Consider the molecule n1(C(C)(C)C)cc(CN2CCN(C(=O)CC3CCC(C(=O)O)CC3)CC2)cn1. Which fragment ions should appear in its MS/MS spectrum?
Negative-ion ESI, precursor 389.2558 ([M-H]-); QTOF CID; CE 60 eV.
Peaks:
389.253:74
253.156:1000
224.129:168
165.115:73
160.054:91
123.081:169
95.050:145
91.030:94
CCS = 195.1
